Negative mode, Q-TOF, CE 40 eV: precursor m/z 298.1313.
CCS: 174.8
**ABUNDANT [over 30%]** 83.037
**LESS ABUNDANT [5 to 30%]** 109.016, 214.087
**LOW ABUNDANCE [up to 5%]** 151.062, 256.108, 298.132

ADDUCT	[M-H]-
FORMULA	C15H17N5O2
SMILES	Cc1ccc(CN2CC(C(=O)Nc3nnc[nH]3)CC2=O)cc1
